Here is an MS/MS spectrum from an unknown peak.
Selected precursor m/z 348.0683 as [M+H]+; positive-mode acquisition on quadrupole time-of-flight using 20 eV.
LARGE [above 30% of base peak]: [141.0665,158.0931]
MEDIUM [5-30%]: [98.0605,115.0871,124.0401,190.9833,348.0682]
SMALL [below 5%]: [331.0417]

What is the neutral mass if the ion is [M+H]+? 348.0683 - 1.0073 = 347.0610 Da.
Taking C14H16Cl2FN3O2 from the 104 candidates at 10 ppm (+1.9 ppm error, RDBE 7).
Product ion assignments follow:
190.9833 C8H6Cl2F+, loss of C6H11N3O2
158.0931 C6H12N3O2+, loss of C8H5Cl2F
141.0665 C6H9N2O2+, loss of C8H8Cl2FN
115.0871 C5H11N2O+, loss of C9H6Cl2FNO
98.0605 C5H8NO+, loss of C9H9Cl2FN2O
All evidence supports C14H16Cl2FN3O2 with the connectivity CC(NC(=O)N1CCC(C(N)=O)C1)c1cc(F)c(Cl)cc1Cl.
